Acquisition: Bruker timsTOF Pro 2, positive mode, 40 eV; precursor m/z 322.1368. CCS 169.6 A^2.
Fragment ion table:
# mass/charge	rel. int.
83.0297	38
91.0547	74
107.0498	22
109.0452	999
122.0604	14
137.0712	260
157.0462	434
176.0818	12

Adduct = [M+H]+
Formula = C16H17F2N3O2
Fragments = 157.0462 C8H7F2O+, 137.0712 C7H9N2O+, 109.0452 C7H6F+, 91.0547 C7H7+
Diagnostic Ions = 91.0547 = benzyl/tropylium
Groups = secondary amine, benzene ring, pyrimidine
Smiles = O=c1c2c(ncn1Cc1ccccc1OC(F)F)CCNCC2
